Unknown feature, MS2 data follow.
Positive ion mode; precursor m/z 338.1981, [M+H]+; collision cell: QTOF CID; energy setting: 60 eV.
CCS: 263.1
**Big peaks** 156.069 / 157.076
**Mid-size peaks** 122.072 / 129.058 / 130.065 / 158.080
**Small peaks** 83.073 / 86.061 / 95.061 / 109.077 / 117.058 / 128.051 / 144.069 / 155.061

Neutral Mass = 337.1903
Fragments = 157.076 C10H9N2+; 156.069 C10H8N2+; 155.061 C10H7N2+; 130.065 C9H8N+; 129.058 C9H7N+; 122.072 C6H8N3+; 95.061 C5H7N2+
Formula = C19H23N5O
Rdbe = 11
Groups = tertiary amine; aniline nitrogen; benzene ring; pyridine; morpholine; pyrazole
Smiles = CN1CCOC(CNc2ccnc3ccccc23)C1c1ccnn1C
